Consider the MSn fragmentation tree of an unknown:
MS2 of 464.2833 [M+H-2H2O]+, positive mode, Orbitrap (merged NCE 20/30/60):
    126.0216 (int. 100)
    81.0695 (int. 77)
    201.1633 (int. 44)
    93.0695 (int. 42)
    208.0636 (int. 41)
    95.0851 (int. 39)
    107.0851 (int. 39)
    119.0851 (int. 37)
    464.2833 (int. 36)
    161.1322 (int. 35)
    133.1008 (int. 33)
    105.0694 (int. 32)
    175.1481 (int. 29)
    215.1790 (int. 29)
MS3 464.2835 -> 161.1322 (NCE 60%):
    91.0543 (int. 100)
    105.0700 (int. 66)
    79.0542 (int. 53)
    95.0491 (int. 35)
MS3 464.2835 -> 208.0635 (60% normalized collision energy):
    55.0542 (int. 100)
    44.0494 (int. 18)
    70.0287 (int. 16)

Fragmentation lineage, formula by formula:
C26H42NO4S+ -(C14H25NO4S)-> C12H17+
C26H42NO4S+ -(C19H28)-> C7H14NO4S+
Q: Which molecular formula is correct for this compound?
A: C26H45NO6S
Q: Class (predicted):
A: Lipids and lipid-like molecules > Steroids and steroid derivatives > Bile acids, alcohols and derivatives
Q: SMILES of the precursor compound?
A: CC(CCC(=O)NCCS(=O)(=O)O)C1CCC2C3CCC4CC(O)CCC4(C)C3CC(O)C12C
Q: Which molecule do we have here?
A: Taurodeoxycholic acid
